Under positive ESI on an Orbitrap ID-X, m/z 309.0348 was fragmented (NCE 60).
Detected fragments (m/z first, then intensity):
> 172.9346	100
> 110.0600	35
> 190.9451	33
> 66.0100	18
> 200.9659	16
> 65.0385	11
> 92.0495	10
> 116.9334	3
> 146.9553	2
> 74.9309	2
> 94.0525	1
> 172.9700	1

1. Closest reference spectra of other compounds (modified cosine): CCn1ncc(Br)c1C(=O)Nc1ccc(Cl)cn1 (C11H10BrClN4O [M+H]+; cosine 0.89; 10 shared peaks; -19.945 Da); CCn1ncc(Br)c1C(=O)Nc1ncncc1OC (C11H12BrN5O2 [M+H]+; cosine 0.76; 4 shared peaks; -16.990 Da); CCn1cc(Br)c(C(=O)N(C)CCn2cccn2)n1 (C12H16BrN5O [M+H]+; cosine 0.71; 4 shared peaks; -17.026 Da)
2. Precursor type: [M+H]+
3. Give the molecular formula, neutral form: C12H13BrN4O
4. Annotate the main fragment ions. 200.9659 C6H6BrN2O+; 172.9346 C4H2BrN2O+; 92.0495 C6H6N+
5. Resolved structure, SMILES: CCn1ncc(Br)c1C(=O)NCc1ccccn1
